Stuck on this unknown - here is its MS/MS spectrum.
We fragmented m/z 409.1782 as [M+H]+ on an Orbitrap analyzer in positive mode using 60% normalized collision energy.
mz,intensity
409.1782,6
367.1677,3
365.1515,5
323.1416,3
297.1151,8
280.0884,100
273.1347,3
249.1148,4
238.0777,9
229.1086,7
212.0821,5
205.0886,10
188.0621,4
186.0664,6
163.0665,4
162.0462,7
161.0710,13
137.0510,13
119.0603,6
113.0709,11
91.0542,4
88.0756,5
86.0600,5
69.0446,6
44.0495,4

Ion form [M+H]+; neutral M computed as 409.1782 - 1.0073 = 408.1709.
Candidate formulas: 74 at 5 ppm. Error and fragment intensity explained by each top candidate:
C21H21FN6O2 -0.2 ppm, 100%
C12H23F2N10O2P -0.5 ppm, 100%
C22H25N4O2P -1.4 ppm, 91%
Result: C21H21FN6O2 (-0.2 ppm, RDBE 14). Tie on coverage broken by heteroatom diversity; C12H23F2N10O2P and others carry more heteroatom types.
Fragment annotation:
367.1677 C19H20FN6O+, loss of C2H2O
365.1515 C19H18FN6O+, loss of C2H4O
323.1416 C17H16FN6+, loss of C4H6O2
91.0542 C7H7+, loss of C14H15FN6O2
88.0756 C4H10NO+, loss of C17H12FN5O
86.0600 C4H8NO+, loss of C17H14FN5O
44.0495 C2H6N+, loss of C19H16FN5O2
For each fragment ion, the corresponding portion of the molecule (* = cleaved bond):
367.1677 *c1cccc(Nc2nc(Nc3cccc(F)c3)nc(N3CCOCC3)n2)c1
365.1515 *c1cccc(Nc2nc(Nc3cccc(F)c3)nc(N3CCOCC3)n2)c1
88.0756 *N1CCOCC1
86.0600 *N1CCOCC1
The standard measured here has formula C21H21FN6O2 and structure CC(=O)c1cccc(Nc2nc(Nc3cccc(F)c3)nc(N3CCOCC3)n2)c1.
